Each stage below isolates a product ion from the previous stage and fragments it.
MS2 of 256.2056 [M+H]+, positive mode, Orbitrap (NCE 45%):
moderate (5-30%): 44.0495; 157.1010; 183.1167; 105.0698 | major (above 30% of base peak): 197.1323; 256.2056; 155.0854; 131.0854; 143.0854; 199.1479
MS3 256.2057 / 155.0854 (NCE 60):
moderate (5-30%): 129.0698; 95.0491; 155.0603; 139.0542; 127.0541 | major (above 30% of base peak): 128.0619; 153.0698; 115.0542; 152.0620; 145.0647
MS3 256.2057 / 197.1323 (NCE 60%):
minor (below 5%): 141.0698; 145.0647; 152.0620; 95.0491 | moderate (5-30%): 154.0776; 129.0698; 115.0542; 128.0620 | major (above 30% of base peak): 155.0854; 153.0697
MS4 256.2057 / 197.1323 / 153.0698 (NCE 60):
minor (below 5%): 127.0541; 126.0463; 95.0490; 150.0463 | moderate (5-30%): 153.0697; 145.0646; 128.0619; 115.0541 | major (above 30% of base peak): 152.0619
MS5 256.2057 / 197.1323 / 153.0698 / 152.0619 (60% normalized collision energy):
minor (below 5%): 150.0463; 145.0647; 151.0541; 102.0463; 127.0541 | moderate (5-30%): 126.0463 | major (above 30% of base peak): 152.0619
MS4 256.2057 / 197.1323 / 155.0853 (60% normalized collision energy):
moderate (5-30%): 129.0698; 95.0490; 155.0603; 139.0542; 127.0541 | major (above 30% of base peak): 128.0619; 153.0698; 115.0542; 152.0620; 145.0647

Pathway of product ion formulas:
C18H26N+, minus C6H15N gives C12H11+
C18H26N+, minus C3H9N gives C15H17+, minus C3H8 gives C12H9+, minus H gives C12H8+
C18H26N+, minus C3H9N gives C15H17+, minus C3H6 gives C12H11+
{"formula": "C18H25N", "smiles": "Cc1ccc2c(c1)C13CCCCC1C(C2)N(C)CC3", "name": "N,3-Dimethylmorphinan"}
